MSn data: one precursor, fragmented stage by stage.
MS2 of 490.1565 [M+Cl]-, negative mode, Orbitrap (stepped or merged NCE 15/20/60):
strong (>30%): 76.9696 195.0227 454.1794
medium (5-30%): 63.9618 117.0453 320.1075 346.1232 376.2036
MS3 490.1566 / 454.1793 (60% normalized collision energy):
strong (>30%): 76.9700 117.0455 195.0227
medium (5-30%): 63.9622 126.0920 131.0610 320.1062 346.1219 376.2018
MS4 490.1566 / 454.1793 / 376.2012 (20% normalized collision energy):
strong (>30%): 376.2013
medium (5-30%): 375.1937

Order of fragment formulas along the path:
C24H29ClN3O4S-, minus ClH gives C24H28N3O4S-, minus CH2O2S gives C23H26N3O2-
Anyone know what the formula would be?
C24H29N3O4S
Which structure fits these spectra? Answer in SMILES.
COc1ccc(C2CC(c3cccc(NS(C)(=O)=O)c3)=NN2C(=O)C2CCCCC2)cc1
